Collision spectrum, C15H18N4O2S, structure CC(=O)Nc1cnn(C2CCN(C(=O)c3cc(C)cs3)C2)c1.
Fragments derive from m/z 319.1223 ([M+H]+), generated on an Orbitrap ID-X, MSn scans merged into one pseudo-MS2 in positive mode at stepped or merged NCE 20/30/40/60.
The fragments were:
125.0053 (999), 53.0385 (447), 319.1223 (214), 44.9793 (181), 68.0493 (165), 179.0927 (128), 97.0105 (119), 221.1034 (104), 194.0633 (55), 68.9792 (54), 69.0572 (48)
